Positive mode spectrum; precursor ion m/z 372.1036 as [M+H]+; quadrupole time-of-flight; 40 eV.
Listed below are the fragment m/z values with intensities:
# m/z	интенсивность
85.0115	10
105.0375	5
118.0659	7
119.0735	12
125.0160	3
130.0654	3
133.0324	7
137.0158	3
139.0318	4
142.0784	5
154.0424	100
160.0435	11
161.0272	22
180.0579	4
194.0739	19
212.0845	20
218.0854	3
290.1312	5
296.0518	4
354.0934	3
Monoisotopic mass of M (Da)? 371.0958
Which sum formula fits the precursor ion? C17H23ClNO4S+
Which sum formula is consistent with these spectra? C17H22ClNO4S
RDBE: 7
Present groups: amide, sulfone, benzene ring, morpholine, aryl chloride
Resolved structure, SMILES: CC1COC(c2cccc(Cl)c2)CN1C(=O)C1CCCCS1(=O)=O
Library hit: 2-[2-(3-chlorophenyl)-5-methylmorpholine-4-carbonyl]-1lambda6-thiane-1,1-dione
